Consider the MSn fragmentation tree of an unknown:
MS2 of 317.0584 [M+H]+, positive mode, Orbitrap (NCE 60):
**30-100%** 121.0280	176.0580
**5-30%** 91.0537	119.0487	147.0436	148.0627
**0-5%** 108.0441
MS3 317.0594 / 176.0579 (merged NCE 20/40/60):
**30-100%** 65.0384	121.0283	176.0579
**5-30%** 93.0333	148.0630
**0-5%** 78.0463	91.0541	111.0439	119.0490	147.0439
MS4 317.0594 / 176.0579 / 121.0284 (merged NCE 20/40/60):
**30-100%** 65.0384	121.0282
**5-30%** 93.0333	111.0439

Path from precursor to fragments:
C15H13N2O4S+, minus C6H5O2S gives C9H8N2O2+, minus C2H3N2 gives C7H5O2+
FORMULA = C15H12N2O4S
SMILES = O=C1NN=C(CS(=O)(=O)c2ccccc2)Oc2ccccc21
